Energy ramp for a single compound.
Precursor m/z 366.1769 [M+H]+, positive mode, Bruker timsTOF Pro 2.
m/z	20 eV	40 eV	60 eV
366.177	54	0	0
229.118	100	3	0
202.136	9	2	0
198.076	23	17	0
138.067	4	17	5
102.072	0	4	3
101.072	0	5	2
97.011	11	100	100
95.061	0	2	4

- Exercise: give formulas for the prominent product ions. 229.118 C11H18FN2S+, 198.076 C10H13FNS+, 138.067 C6H8N3O+
- Formula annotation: C17H24FN5OS
- Output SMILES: CN(CC1CC(F)CN1Cc1cccs1)C(=O)NCCn1cccn1
